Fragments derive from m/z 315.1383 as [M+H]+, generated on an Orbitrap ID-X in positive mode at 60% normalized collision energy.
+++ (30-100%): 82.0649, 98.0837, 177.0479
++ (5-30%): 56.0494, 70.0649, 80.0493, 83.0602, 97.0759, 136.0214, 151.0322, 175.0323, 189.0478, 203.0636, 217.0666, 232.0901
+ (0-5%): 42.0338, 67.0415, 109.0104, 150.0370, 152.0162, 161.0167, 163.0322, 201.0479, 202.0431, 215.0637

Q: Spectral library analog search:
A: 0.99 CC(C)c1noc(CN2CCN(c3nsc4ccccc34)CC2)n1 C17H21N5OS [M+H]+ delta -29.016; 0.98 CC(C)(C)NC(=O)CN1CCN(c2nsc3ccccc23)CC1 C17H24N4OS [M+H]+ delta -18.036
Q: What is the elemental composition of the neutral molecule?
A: C15H18N6S
Q: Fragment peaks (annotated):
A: 203.0636 C11H11N2S+, 177.0479 C9H9N2S+, 151.0322 C7H7N2S+, 98.0837 C5H10N2+, 82.0649 C5H8N+
Q: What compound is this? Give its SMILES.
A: Cn1ncnc1CN1CCN(c2nsc3ccccc23)CC1
